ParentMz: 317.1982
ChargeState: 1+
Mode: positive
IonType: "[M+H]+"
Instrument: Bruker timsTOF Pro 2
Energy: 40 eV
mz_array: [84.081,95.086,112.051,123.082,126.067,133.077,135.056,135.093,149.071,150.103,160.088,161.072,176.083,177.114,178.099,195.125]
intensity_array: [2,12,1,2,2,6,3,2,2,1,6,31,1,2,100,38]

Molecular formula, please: C17H24N4O2. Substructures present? amide; piperidine; pyrazole. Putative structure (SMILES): NC(=O)c1cn[nH]c1C1CCCCN1C(=O)CC1=CCCCC1.
